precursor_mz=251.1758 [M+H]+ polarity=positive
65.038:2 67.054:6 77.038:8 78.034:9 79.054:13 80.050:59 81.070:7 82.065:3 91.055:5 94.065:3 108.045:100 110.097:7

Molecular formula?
C14H22N2O2
Note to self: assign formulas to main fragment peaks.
108.045 C6H6NO+; 81.070 C6H9+; 80.050 C5H6N+; 79.054 C6H7+; 78.034 C5H4N+
What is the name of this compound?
2-[1-(1-methyl-1H-pyrrole-2-carbonyl)piperidin-4-yl]propan-1-ol
Canonical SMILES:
CC(CO)C1CCN(C(=O)c2cccn2C)CC1
MS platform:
Bruker timsTOF Pro 2
Which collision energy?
60 eV
Collision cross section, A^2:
159.9
